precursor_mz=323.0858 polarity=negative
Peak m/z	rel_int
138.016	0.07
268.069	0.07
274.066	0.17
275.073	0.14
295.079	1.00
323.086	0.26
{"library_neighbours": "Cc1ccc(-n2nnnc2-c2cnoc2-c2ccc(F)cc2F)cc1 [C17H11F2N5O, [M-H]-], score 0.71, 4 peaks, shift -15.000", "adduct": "[M-H]-", "neutral_mass": "324.0935", "candidate_formulas": "C8H14F2N8O2S (+0.7 ppm), C16H10F2N6 (-1.3 ppm), C10H20N4O4S2 (+1.5 ppm), C7H16ClF3N6O3 (+1.9 ppm), C11H16N8S2 (-2.6 ppm); 37 CHNOPSFCl formulas within 5 ppm", "formula": "C16H10F2N6", "rdbe": "14", "groups": "benzene ring; pyrazole; aryl fluoride", "smiles": "Fc1cc(F)cc(-c2[nH]ncc2-c2nnnn2-c2ccccc2)c1", "instrument": "Orbitrap ID-X", "collision_energy": "NCE 20"}
